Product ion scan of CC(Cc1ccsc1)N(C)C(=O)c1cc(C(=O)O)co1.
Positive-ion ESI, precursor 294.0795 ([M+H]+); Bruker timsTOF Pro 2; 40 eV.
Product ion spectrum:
strong (>30%): 97.0111 [C5H5S+] 139.0030 [C6H3O4+]
medium (5-30%): 120.9925 [C6HO3+] 125.0423 [C7H9S+]
weak (<5%): 91.0548 92.9975 [C5HO2+] 170.0452 [C7H8NO4+]
